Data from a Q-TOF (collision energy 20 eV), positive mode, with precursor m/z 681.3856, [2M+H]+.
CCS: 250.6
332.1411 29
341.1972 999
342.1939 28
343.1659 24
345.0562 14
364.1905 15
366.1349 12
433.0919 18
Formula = C19H24N4O2
Precursor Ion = C38H49N8O4+
Rdbe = 10
